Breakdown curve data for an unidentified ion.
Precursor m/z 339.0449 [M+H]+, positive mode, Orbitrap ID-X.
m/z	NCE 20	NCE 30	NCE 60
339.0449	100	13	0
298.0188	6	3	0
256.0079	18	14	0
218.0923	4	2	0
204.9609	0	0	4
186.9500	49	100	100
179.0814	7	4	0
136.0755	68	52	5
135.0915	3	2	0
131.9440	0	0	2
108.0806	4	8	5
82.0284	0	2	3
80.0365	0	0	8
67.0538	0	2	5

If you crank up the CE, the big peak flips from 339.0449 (C13H16BrN4O2+) to 186.9500 (C5H4BrN2O+).
Give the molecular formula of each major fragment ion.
256.0079 C9H11BrN3O+; 186.9500 C5H4BrN2O+; 136.0755 C8H10NO+
Which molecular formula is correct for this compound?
C13H15BrN4O2
Proposed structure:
n1cc(Br)c(C(=O)N2CCCC2c2cc(C)no2)n1C
Name:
5-[1-(4-BROMO-1-METHYL-1H-PYRAZOLE-5-CARBONYL)PYRROLIDIN-2-YL]-3-METHYL-1,2-OXAZOLE
